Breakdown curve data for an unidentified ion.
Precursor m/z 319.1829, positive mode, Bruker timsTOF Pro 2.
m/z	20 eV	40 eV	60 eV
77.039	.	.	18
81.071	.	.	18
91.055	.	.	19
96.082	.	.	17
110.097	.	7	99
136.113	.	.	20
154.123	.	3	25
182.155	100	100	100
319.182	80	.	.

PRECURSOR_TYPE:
[M+H]+
Q: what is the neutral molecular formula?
C18H23FN2O2
Proposed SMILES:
Fc1ccc2nc(CN3CCCC(CC4CCOC4)C3)oc2c1
